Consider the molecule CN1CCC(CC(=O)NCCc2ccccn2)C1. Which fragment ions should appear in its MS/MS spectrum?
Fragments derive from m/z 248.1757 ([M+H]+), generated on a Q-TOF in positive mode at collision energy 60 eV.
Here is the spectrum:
78.034 24 C5H4N+
80.050 7 C5H6N+
82.066 100 C5H8N+
83.073 35 C5H9N+
94.066 11 C6H8N+
96.081 9 C6H10N+
106.066 61 C7H8N+
126.092 6 C7H12NO+
